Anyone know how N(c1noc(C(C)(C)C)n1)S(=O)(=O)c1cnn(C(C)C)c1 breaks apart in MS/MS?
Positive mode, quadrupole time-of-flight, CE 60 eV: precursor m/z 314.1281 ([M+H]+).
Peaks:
Big peaks [over 30%]: 130.992. Mid-size peaks [5 to 30%]: 83.025; 114.997. Small peaks [up to 5%]: 82.042; 96.057.
CCS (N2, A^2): 177.3
